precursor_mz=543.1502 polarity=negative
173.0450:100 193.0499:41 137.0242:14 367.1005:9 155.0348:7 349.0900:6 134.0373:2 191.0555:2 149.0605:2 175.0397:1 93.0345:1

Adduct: [M-H]-
Candidate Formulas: C27H28O12 (-1.1 ppm), C14H35ClFN8O5PS2 (-1.3 ppm), C31H29ClN2O3S (-2.3 ppm); 309 CHNOPSFCl formulas within 5 ppm
Formula: C27H28O12
Diagnostic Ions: 191.0555 = quinate
Np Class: Shikimates and Phenylpropanoids; Phenylpropanoids (C6-C3)
Smiles: COc1cc(C=CC(=O)OC2CC(O)(C(=O)O)CC(O)C2OC(=O)C=Cc2ccc(O)c(OC)c2)ccc1O
Name: 4,5-Diferuloylquinic acid
Reported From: Artemisia annua
Instrument: Orbitrap ID-X
Collision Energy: NCE 30%
